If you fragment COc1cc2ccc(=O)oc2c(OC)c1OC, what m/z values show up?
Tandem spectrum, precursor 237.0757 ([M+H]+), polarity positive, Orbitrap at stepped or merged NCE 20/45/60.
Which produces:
[237.076, 1.00]
[176.047, 0.23]
[207.029, 0.19]
[147.044, 0.13]
[193.049, 0.13]
[148.052, 0.12]
[151.039, 0.08]
[222.052, 0.08]
